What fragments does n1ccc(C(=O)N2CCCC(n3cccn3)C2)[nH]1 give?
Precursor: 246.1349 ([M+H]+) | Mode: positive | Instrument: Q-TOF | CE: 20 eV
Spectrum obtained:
peakList = {246.136: (359, "C12H16N5O+"), 178.098: (999, "C9H12N3O+"), 124.051: (145, "C5H6N3O+"), 95.024: (138, "C4H3N2O+"), 84.082: (257, "C5H10N+")}
